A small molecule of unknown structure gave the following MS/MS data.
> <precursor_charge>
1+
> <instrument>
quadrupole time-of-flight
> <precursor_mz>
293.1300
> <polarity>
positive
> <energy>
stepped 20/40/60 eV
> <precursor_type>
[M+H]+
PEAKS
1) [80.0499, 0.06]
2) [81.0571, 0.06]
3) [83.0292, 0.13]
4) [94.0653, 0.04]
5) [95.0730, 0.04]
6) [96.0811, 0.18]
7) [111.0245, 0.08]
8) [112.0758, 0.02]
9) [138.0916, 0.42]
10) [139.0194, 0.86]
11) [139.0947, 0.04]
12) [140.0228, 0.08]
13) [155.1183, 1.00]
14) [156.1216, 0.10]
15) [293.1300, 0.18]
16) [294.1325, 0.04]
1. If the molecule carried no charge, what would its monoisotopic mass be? 292.1223
2. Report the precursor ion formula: C15H18FN2O3+
3. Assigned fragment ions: 155.1183 C8H15N2O+; 139.0194 C7H4FO2+; 138.0916 C8H12NO+
4. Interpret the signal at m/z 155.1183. C8H15N2O+
5. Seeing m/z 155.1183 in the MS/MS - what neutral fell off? C7H3FO2
6. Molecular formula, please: C15H17FN2O3
7. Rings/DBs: 8
8. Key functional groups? amide, phenol, benzene ring, aryl fluoride
9. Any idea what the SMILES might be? Cc1noc(C)c1CC(C)NC(=O)c1ccc(F)cc1O
10. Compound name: N-[1-(3,5-dimethyl-1,2-oxazol-4-yl)propan-2-yl]-4-fluoro-2-hydroxybenzamide
